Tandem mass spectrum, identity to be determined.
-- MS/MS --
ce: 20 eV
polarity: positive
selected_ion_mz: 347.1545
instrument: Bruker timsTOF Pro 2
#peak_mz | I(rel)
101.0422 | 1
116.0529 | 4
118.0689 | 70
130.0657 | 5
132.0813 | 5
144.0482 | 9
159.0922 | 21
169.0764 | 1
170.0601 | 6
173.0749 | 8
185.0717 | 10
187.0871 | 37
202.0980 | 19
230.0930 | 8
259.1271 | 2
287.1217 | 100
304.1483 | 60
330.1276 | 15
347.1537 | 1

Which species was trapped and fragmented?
[M+H]+
Neutral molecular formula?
C17H22N4O2S
Annotation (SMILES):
CSC1CCN(C(=O)C(Cc2c[nH]c3ccccc23)NC(N)=O)C1
